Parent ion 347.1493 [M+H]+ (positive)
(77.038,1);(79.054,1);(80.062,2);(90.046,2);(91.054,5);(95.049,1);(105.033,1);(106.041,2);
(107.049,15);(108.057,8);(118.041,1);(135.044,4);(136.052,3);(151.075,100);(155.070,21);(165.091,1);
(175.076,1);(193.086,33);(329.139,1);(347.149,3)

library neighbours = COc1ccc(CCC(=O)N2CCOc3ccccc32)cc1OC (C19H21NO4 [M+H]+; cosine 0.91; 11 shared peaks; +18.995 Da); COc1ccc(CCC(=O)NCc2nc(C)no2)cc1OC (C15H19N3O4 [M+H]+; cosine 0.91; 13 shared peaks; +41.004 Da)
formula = C19H22O6
precursor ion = C19H23O6+
diagnostic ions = 135.044 = methylenedioxybenzyl or methoxybenzoyl; 107.049 = hydroxybenzyl; 91.054 = benzyl/tropylium
class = Phenylpropanoids and polyketides > Linear 1,3-diarylpropanoids > Chalcones and dihydrochalcones
np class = Shikimates and Phenylpropanoids; Flavonoids; Chalcones
groups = ketone; phenol; methoxy; benzene ring
name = 3-(3,4-dimethoxyphenyl)-1-(2-hydroxy-4,6-dimethoxyphenyl)propan-1-one
smiles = COc1cc(O)c(C(=O)CCc2ccc(OC)c(OC)c2)c(OC)c1
instrument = Orbitrap ID-X
collision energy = merged NCE 15/20/60
